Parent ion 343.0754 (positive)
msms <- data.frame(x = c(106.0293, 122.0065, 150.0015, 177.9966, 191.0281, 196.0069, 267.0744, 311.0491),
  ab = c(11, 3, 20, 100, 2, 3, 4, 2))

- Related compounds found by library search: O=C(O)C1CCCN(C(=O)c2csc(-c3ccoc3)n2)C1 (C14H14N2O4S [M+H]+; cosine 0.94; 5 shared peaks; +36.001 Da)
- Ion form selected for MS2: [M+H]+
- Write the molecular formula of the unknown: C17H14N2O4S
- Which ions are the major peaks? 177.9966 C8H4NO2S+, 150.0015 C7H4NOS+, 122.0065 C6H4NS+
- What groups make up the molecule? ester; amide; methoxy; benzene ring; furan; thiazole
- Structure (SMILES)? COC(=O)c1ccccc1N(C)C(=O)c1csc(-c2ccoc2)n1
- Instrument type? Bruker timsTOF Pro 2
- CE: 40 eV
- Collision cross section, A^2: 172.1
